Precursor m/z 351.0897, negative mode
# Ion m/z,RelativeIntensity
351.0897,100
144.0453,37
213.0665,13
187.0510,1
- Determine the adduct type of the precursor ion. [M-H]-
- Neutral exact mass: 352.0979
- Which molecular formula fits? C20H17ClN2O2
- Precursor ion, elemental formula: C20H16ClN2O2-
- Main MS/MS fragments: 213.0665 C12H9N2O2-, 144.0453 C9H6NO-
- Proposed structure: C1(c2cccc(Cl)c2)CC(NC(=O)c2cc3ccccc3c(=O)[nH]2)C1
- Instrument: Orbitrap ID-X
- Which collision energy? 20% (normalized)
